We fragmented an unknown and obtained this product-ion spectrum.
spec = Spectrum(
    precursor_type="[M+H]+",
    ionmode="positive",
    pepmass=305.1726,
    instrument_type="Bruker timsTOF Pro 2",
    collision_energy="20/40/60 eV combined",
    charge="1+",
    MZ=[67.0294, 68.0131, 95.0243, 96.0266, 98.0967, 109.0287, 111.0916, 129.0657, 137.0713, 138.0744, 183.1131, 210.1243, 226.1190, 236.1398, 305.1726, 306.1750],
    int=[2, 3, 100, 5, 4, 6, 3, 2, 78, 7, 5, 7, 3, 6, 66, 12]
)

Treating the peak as [M+H]+ leaves a neutral of 305.1726 - 1.0073 = 304.1653 Da.
There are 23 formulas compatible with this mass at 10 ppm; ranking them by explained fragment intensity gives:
C11H21FN6O3 -2.0 ppm, 93%
C14H20N6O2 +1.8 ppm, 90%
C9H21ClN10 +4.6 ppm, 90%
C14H20N6O2 and C11H21FN6O3 explain the fragments about equally well. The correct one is C14H20N6O2 (+1.8 ppm, RDBE 8).
Fragment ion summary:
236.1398 C12H18N3O2+, loss of C2H3N3
210.1243 C10H16N3O2+, loss of C4H5N3
137.0713 C7H9N2O+, loss of C7H12N4O
109.0287 C6H5O2+, loss of C8H16N6
95.0243 C4H3N2O+, loss of C10H18N4O
Substructures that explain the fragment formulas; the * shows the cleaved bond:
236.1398 *C1CC(OC)CN1C(=O)c1cn(C(C)C)cn1
210.1243 *C(CN(*)C(=O)c1cn(C(C)C)cn1)OC
137.0713 *C(=O)c1cn(C(C)C)cn1
95.0243 *C(=O)c1cn(*)cn1
Annotated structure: 5-[(2S,4R)-4-methoxy-1-[1-(propan-2-yl)-1H-imidazole-4-carbonyl]pyrrolidin-2-yl]-1H-1,2,4-triazole (C14H20N6O2), COC1CC(c2ncn[nH]2)N(C(=O)c2cn(C(C)C)cn2)C1
